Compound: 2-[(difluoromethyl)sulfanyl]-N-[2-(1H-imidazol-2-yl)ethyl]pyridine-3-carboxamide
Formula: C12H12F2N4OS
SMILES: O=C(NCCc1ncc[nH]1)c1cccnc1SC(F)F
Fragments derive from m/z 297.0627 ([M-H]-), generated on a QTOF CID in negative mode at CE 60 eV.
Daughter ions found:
81.046; 3
107.992; 3
110.007; 100
110.072; 10
135.002; 9
153.013; 3
CCS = 163.3
